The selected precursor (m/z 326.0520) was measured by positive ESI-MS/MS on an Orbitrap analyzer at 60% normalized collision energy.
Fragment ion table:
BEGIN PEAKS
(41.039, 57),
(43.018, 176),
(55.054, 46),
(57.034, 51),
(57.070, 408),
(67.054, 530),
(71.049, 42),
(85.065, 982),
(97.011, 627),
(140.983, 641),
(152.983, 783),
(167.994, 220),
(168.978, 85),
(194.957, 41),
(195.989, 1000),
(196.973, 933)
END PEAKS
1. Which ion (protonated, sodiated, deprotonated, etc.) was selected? [M+H]+
2. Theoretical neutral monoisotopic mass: 325.0442
3. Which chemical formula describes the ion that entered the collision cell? C14H16NO4S2+
4. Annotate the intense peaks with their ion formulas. 196.973 C8H5O2S2+; 195.989 C8H6NOS2+; 167.994 C7H6NS2+; 152.983 C7H5S2+; 140.983 C6H5S2+; 85.065 C5H9O+; 67.054 C5H7+; 57.070 C4H9+
5. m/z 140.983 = C6H5S2+
6. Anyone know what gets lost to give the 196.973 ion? C6H11NO2
7. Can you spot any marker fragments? 57.070 = butyl cation
8. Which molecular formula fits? C14H15NO4S2
9. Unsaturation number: 8
10. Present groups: carboxylic acid; amide; thiophene
11. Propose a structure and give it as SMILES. c12sccc1sc(C(=O)O)c2CNC(=O)C1CCCCO1
